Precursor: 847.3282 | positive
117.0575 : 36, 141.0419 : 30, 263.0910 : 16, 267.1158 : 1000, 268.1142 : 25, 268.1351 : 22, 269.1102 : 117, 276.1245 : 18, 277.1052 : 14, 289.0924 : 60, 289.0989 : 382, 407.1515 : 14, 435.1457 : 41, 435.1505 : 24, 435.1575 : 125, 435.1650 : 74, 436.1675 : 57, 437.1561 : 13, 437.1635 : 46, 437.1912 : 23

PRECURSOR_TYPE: [2M+Na]+. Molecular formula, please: C20H24N6O2S. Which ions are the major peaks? 435.1575 C20H24N6NaO2S+, 267.1158 C13H19N2O2S+, 117.0575 C8H7N+. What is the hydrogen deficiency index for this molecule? 12. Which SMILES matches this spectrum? CCN(CC)S(=O)(=O)c1ccc2c(c1)CCN2Cc1nnnn1-c1ccccc1. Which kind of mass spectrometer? Bruker timsTOF Pro 2. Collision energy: 60 eV. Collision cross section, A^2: 281.9.
